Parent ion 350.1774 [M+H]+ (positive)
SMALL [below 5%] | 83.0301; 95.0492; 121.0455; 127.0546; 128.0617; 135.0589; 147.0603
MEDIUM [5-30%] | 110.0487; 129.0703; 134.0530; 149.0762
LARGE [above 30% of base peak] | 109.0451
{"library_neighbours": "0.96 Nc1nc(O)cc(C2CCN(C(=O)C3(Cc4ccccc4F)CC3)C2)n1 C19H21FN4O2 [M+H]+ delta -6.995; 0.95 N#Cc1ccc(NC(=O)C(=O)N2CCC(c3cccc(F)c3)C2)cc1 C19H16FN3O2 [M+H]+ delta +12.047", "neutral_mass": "349.1689", "formula": "C19H24FNO4", "fragments": "149.0762 C10H10F+; 147.0603 C10H8F+; 134.0530 C9H7F+; 129.0703 C10H9+; 109.0451 C7H6F+", "diagnostic_ions": "109.0451 = fluorobenzyl", "smiles": "O=C(O)C(CNC(=O)C1(Cc2ccccc2F)CC1)C1CCOCC1", "instrument": "Bruker timsTOF Pro 2", "collision_energy": "60 eV", "ccs": "177.1"}
